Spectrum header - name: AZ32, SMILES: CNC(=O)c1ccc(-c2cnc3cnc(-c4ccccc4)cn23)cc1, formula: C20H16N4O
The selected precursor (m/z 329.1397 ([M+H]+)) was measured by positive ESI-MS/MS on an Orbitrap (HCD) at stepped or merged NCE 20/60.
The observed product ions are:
+++ (30-100%)	272.1188 329.1400
++ (5-30%)	58.0288 91.0542 120.0809 128.0495 245.1078 270.1032
